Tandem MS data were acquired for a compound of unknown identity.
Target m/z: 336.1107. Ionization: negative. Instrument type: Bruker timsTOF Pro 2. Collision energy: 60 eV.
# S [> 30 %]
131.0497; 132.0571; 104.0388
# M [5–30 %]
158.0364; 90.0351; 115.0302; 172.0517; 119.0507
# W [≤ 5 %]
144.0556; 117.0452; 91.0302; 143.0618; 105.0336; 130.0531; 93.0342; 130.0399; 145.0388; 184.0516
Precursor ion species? [M-H]-
What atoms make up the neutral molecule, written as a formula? C17H15N5O3
Deduced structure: O=C(CCc1ccc2c(c1)OCO2)Nc1cccc(-n2cnnn2)c1
